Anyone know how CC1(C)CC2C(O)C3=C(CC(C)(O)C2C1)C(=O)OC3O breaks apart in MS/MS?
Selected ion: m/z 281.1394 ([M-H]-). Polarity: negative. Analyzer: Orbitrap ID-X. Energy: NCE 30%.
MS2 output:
{m/z:69.034 | height:731 | annotation:C4H5O-; m/z:113.024 | height:842 | annotation:C5H5O3-; m/z:177.128 | height:64 | annotation:C12H17O-; m/z:191.144 | height:81 | annotation:C13H19O-; m/z:201.128 | height:128 | annotation:C14H17O-; m/z:219.138 | height:999 | annotation:C14H19O2-; m/z:237.149 | height:58 | annotation:C14H21O3-; m/z:263.128 | height:190 | annotation:C15H19O4-}
